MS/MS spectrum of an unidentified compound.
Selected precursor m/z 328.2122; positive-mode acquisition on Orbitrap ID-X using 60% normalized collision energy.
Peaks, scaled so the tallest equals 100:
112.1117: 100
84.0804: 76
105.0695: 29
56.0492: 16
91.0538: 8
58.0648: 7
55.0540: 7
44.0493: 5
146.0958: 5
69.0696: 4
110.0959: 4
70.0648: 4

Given [M+H]+, one obtains M = 328.2122 - 1.0073 = 327.2049 Da.
Mass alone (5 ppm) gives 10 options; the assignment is C18H25N5O, error -3.0 ppm, RDBE 9.
What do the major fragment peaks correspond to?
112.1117 C7H14N+, loss of C11H12N4O
105.0695 C8H9+, loss of C10H17N5O
91.0538 C7H7+, loss of C11H19N5O; benzyl/tropylium
84.0804 C5H10N+, loss of C13H16N4O; tetrahydropyridinium (piperidine type)
56.0492 C3H6N+, loss of C15H20N4O
Annotation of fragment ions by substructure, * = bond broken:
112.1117 *C1CCCN(CC)C1
105.0695 *CCc1ccccc1
91.0538 *Cc1ccccc1
Output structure CCN1CCCC(NC(=O)c2cn(CCc3ccccc3)nn2)C1, formula C18H25N5O.
